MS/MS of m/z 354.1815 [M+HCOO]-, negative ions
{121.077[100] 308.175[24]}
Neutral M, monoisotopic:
309.1841
Molecular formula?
C19H23N3O
What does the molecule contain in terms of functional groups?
urea; benzene ring; pyridine
Proposed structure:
Cc1ccc(NC(=O)NCC2(C)Cc3ccccc3C2)c(C)n1
Instrument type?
Bruker timsTOF Pro 2
CE:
20/40/60 eV combined
CCS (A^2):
193.4
